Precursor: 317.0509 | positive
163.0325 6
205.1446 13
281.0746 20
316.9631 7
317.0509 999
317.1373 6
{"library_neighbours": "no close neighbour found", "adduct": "[M+H]+", "candidate_formulas": "C16H13ClN2OS (-0.3 ppm), C8H8F4N4O5 (+1.7 ppm), C6H13F4N2O6P (-3.5 ppm); 35 CHNOPSFCl formulas within 5 ppm", "formula": "C16H13ClN2OS", "smiles": "Cc1cc(C)c2c(N)c(C(=O)c3cccc(Cl)c3)sc2n1", "instrument": "Orbitrap ID-X", "collision_energy": "20% (normalized)"}
